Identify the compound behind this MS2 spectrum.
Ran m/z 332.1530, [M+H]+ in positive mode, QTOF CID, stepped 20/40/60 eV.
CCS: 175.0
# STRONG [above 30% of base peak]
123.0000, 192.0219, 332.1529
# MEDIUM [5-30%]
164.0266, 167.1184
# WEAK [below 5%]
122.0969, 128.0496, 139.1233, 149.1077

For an [M+H]+ ion, the uncharged species has mass 332.1530 - 1.0073 = 331.1457 Da.
Taking C18H22ClN3O from the 44 candidates at 10 ppm (+1.8 ppm error, RDBE 9).
Candidate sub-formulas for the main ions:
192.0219 C10H7ClNO+, loss of C8H16N2
167.1184 C9H15N2O+, loss of C9H8ClN
164.0266 C9H7ClN+, loss of C9H16N2O
139.1233 C8H15N2+, loss of C10H8ClNO
Fragment-to-structure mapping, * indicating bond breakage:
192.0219 *C(=O)c1c(Cl)c2ccccc2n1C
167.1184 *C(=O)N1CCC2CNCC2CC1
164.0266 *c1c(Cl)c2ccccc2n1C
139.1233 *N1CCC2CNCC2CC1
These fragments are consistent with 2-[(3aR,8aS)-decahydropyrrolo[3,4-d]azepine-6-carbonyl]-3-chloro-1-methyl-1H-indole, C18H22ClN3O (Cn1c(C(=O)N2CCC3CNCC3CC2)c(Cl)c2ccccc21).
